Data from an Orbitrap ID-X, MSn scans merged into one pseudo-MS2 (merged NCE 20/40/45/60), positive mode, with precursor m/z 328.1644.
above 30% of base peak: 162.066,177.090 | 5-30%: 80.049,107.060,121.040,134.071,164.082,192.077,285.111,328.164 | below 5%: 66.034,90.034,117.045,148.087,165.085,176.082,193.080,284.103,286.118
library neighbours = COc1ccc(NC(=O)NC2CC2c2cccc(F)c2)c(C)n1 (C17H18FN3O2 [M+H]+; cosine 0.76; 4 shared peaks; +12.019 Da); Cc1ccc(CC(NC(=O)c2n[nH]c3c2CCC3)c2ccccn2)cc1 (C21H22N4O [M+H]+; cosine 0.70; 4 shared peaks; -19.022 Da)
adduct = [M+H]+
candidate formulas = C13H22ClN7O (-1.0 ppm), C11H18FN9O2 (+1.1 ppm), C16H23F2N3S (-2.9 ppm), C18H21N3O3 (-3.6 ppm); 18 CHNOPSFCl formulas within 5 ppm
formula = C18H21N3O3
smiles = CCCOc1cccc(Oc2cc3c(cc2N)n(C)c(=O)n3C)c1
